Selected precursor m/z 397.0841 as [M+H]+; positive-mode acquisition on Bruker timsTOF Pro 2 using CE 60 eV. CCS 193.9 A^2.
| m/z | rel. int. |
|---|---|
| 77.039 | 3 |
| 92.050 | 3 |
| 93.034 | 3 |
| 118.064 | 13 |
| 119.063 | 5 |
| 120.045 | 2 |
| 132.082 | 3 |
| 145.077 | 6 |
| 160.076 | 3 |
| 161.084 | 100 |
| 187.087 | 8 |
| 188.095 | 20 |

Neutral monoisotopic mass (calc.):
396.0755
Which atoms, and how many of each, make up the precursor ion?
C18H16F3N2O3S+
Formula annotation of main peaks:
187.087 C11H11N2O+
What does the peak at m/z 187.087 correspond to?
C11H11N2O+
Precursor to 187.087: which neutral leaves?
C7H5F3O2S
Are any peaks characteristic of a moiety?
77.039 = phenyl
Which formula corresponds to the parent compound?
C18H15F3N2O3S
How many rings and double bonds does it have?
11
Substructure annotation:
aniline nitrogen, sulfonamide, benzene ring, trifluoromethyl
Any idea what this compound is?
N-[3-(4,5-dimethyl-1,3-oxazol-2-yl)phenyl]-4-(trifluoromethyl)benzene-1-sulfonamide
2D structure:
Cc1nc(-c2cccc(NS(=O)(=O)c3ccc(C(F)(F)F)cc3)c2)oc1C
